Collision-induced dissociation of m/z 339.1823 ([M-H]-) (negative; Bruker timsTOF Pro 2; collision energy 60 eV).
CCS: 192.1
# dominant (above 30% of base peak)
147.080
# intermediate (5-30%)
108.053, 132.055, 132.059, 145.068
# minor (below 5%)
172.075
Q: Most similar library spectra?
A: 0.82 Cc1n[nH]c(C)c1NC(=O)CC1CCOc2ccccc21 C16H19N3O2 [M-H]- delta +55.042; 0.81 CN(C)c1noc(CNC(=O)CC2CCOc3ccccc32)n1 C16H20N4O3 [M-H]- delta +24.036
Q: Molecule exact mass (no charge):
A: 340.1899
Q: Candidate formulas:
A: C11H28N6O4S (+0.9 ppm), C19H24N4O2 (-1.0 ppm), C14H24F4N4O (+2.8 ppm), C12H21FN10O (+3.5 ppm), C15H20N10 (+6.9 ppm); 35 CHNOPSFCl formulas within 10 ppm
Q: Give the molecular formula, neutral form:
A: C19H24N4O2
Q: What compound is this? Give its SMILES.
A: Cn1c(CNC(=O)CC2CCOc3ccccc32)nnc1C1CCC1
